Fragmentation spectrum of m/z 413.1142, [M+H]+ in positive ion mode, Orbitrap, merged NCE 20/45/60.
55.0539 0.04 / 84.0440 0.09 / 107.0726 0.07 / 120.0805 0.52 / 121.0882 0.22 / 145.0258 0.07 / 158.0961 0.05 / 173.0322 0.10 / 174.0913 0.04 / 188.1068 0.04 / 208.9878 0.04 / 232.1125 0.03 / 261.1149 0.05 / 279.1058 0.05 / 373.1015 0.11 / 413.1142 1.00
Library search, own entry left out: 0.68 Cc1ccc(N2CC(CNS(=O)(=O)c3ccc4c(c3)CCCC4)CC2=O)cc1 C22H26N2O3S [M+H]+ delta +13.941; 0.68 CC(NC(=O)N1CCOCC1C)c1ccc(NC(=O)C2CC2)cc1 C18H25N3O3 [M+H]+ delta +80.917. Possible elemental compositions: C19H19F3N2O3S (+0.2 ppm), C19H17ClF4N4 (-2.1 ppm), C11H18ClF5N6O3 (+4.9 ppm); 121 CHNOPSFCl formulas within 5 ppm. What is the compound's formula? C19H19F3N2O3S. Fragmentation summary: 373.1015 C19H18FN2O3S+, 208.9878 C7H4F3O2S+, 158.0961 C11H12N+, 145.0258 C7H4F3+, 121.0882 C8H11N+, 120.0805 C8H10N+, 107.0726 C7H9N+, 84.0440 C4H6NO+. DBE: 10. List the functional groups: lactam, sulfonamide, benzene ring, trifluoromethyl. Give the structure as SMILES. Cc1ccc(N2CC(CNS(=O)(=O)c3cccc(C(F)(F)F)c3)CC2=O)cc1.
